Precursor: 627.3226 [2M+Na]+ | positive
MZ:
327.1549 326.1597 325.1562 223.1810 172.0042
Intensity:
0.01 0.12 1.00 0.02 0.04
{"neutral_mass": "302.1664", "formula": "C14H26N2O3S", "fragments": "172.0042 C4H7NNaO3S+", "smiles": "CS(=O)(=O)CCNC(=O)N1CCC2(CCCCC2)CC1", "instrument": "Bruker timsTOF Pro 2", "collision_energy": "20/40/60 eV combined", "ccs": "248.3"}
